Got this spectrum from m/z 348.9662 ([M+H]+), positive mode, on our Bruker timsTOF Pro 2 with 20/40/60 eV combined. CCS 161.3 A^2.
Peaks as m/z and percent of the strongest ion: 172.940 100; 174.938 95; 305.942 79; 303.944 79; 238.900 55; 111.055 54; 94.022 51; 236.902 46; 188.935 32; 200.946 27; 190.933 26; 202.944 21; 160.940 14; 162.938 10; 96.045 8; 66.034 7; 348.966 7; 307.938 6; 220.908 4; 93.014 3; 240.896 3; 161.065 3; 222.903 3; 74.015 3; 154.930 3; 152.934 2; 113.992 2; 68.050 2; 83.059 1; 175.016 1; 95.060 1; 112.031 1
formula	C11H10BrFN2O3S
smiles	NC(=O)C(CC#C)NS(=O)(=O)c1ccc(F)cc1Br
